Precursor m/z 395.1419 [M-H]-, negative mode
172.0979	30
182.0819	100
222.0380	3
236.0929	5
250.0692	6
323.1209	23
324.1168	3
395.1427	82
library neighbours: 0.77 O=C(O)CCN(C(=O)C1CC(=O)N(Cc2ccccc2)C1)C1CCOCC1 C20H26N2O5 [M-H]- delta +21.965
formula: C19H22F2N2O5
fragments: 323.1209 C16H17F2N2O3-, 182.0819 C9H12NO3-, 172.0979 C8H14NO3-
smiles: O=C(O)CCN(C(=O)C1CC(=O)N(c2cc(F)cc(F)c2)C1)C1CCOCC1
instrument: Bruker timsTOF Pro 2
collision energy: 20 eV
ccs: 203.3
